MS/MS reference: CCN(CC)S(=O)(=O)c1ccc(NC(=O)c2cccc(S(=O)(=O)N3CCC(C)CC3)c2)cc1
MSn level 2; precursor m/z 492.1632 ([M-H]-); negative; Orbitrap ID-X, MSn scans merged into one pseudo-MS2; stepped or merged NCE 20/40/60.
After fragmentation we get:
63.962=21 O2S-
108.021=11
162.059=10 C6H12NO2S-
194.061=16 C13H8NO-
195.068=100
196.077=13 C13H10NO-
209.084=26
492.163=49 C23H30N3O5S2-
